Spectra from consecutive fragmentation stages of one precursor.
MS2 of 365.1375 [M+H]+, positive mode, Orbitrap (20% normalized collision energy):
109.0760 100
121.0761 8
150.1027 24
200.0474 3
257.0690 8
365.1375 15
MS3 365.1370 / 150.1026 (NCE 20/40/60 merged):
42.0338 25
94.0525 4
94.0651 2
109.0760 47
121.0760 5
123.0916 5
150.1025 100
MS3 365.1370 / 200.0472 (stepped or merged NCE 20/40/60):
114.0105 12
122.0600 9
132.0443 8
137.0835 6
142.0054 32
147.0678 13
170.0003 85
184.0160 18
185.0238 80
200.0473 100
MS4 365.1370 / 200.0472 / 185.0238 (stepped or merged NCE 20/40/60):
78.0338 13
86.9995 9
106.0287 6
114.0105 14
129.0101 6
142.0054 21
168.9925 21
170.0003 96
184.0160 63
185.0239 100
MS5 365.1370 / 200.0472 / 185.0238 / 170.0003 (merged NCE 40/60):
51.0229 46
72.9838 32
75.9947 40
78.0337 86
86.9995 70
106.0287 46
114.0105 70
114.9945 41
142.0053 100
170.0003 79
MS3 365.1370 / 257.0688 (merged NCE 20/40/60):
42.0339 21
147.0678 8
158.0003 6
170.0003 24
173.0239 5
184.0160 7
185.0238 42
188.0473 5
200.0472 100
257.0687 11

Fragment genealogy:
C17H22ClN4O3+, minus C9H10ClNO3 gives C8H12N3+
C17H22ClN4O3+, minus C8H11N3O gives C9H11ClNO2+, minus CH3 gives C8H8ClNO2+, minus CH3 gives C7H5ClNO2+
C17H22ClN4O3+, minus C6H8N2 gives C11H14ClN2O3+
1. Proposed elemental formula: C17H21ClN4O3
2. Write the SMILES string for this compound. Cn1cnc2c1CCN(CC(=O)Nc1cc(Cl)c(OC)cc1OC)C2
